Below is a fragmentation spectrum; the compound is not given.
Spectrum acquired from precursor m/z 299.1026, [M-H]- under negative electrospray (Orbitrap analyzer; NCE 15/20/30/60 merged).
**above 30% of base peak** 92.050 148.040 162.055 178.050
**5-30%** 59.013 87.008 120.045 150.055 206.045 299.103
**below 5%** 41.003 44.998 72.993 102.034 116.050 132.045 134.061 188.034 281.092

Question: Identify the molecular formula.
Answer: C16H16N2O4
Question: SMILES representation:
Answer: O=C(Nc1ccccc1)C(O)C(O)C(=O)Nc1ccccc1
Question: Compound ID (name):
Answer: 2,3-dihydroxy-N,N'-diphenylbutanediamide
